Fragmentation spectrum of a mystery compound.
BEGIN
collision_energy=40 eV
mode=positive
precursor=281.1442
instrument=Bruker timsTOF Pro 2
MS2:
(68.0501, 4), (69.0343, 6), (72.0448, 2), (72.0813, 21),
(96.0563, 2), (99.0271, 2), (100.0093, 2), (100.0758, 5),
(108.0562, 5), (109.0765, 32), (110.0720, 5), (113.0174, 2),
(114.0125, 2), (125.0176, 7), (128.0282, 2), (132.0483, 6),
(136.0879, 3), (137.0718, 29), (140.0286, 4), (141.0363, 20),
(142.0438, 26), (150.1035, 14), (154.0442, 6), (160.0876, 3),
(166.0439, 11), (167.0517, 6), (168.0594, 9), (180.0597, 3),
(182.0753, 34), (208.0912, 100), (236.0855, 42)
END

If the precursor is [M+H]+, then M = 281.1442 - 1.0073 = 280.1369 Da.
Searched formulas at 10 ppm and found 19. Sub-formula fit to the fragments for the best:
C13H20N4OS +4.1 ppm, 100%
C11H22FN2O3P +6.1 ppm, 85%
C10H18F2N4O3 +7.9 ppm, 84%
C15H21ClN2O +9.6 ppm, 94%
Assigning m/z 125.0176 as C5H5N2S+ works for C13H20N4OS; the same peak has no subformula in C15H21ClN2O.
Top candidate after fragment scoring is C13H20N4OS at +4.1 ppm with RDBE 6.
Can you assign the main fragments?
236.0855 C11H14N3OS+, loss of dimethylamine or ethylamine (C2H7N)
208.0912 C10H14N3S+, loss of C3H7NO
182.0753 C8H12N3S+, loss of C5H9NO
166.0439 C7H8N3S+, loss of C6H13NO
150.1035 C8H12N3+, loss of C5H9NOS
142.0438 C5H8N3S+, loss of C8H13NO
72.0813 C4H10N+, loss of C9H11N3OS
Fragment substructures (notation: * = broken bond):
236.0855 *C(=O)C(C)Sc1nnc(C2CC2)n1C1CC1
208.0912 *C(C)Sc1nnc(C2CC2)n1C1CC1
182.0753 *Sc1nnc(C2CC2)n1C1CC1
150.1035 *c1nnc(C2CC2)n1C1CC1
Confirmed: CCNC(=O)C(C)Sc1nnc(C2CC2)n1C1CC1 (C13H20N4OS).
